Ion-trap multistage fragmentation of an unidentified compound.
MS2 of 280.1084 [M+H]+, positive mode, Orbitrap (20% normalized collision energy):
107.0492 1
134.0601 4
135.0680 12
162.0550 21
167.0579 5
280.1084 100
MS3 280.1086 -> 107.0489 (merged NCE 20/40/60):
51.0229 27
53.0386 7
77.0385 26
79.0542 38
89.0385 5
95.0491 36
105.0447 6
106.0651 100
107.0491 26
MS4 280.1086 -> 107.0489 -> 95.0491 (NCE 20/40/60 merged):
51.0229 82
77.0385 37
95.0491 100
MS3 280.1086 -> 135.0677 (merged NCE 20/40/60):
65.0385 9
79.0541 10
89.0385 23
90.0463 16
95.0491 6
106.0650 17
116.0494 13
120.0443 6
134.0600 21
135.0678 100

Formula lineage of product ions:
C16H14N3O2+ -(C8H5N2O)-> C8H9NO+
{"formula": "C16H13N3O2", "smiles": "O=c1cc(-c2nc(-c3ccccc3)no2)cc(C2CC2)[nH]1"}
